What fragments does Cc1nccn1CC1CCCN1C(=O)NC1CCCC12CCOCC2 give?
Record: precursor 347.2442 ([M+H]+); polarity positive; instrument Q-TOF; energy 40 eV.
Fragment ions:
mass = [127.087, 265.192, 84.082, 95.087]
ab = [100, 62, 18, 6]
CCS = 188.1
